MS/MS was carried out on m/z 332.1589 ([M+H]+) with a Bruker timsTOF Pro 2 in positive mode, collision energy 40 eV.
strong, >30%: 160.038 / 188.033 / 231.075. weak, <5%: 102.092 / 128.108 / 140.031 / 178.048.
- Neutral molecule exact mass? 331.1508
- Formula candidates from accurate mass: C15H20F3N3O2 (+2.6 ppm), C9H25N5O6S (-2.8 ppm), C14H25ClF3NO2 (-2.9 ppm), C18H19F2N3O (+6.1 ppm), C13H19F6N3 (+10.0 ppm); 45 CHNOPSFCl formulas within 10 ppm
- Formula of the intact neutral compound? C15H20F3N3O2
- Precursor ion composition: C15H21F3N3O2+
- What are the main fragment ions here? 231.075 C10H10F3N2O+, 188.033 C8H5F3NO+, 160.038 C7H5F3N+
- Candidate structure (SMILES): Cc1nc(C(F)(F)F)ccc1C(=O)NCCN1CCOCC1C
